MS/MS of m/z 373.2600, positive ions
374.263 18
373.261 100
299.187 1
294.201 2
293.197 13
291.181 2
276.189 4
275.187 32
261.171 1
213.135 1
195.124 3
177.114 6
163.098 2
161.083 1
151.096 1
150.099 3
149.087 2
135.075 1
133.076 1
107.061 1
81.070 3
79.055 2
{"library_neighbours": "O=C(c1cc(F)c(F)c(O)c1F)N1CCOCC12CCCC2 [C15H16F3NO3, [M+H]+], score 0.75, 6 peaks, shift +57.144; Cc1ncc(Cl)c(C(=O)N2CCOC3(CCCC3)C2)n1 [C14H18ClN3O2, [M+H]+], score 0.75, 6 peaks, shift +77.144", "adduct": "[M+H]+", "formula": "C21H32N4O2", "smiles": "Cc1c(N2CCOC3(CCCC3)C2)ncnc1N1CCOC2(CCCC2)C1", "instrument": "Bruker timsTOF Pro 2", "collision_energy": "stepped 20/40/60 eV", "ccs": "195.3"}
